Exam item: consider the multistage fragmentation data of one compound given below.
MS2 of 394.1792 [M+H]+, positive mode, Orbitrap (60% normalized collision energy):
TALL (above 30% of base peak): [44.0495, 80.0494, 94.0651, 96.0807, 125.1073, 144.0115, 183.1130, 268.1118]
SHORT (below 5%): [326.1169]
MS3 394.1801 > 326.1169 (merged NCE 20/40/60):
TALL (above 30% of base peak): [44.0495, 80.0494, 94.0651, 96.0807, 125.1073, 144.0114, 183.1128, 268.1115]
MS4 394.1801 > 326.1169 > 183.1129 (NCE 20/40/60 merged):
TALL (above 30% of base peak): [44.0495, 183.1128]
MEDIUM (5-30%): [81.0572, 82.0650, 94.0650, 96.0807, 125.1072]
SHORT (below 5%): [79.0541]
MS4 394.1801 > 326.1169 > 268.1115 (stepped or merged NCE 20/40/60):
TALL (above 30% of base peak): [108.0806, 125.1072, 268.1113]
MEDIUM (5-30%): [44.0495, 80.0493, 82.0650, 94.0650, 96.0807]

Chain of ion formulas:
C19H28N3O4S+ -(C5H8)-> C14H20N3O4S+ -(C5H5NO2S)-> C9H15N2O2+
C19H28N3O4S+ -(C5H8)-> C14H20N3O4S+ -(C2H2O2)-> C12H18N3O2S+
1. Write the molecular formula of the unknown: C19H27N3O4S
2. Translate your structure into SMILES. CC12CN(C(=O)COC3CCCC3)CC1CN(S(=O)(=O)c1cccnc1)C2
